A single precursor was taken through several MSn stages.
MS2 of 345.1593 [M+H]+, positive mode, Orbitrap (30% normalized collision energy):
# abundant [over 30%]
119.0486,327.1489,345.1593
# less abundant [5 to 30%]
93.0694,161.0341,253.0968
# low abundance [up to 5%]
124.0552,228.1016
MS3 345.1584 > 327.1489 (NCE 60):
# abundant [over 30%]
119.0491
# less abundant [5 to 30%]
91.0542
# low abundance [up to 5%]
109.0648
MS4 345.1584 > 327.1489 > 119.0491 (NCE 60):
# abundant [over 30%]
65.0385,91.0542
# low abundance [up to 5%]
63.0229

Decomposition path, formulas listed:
C22H21N2O2+ -(H2O)-> C22H19N2O+ -(C14H12N2)-> C8H7O+
Proposed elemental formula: C22H20N2O2
Suggested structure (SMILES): Cc1ccc(C(=O)Nc2cccc(NC(=O)c3ccc(C)cc3)c2)cc1
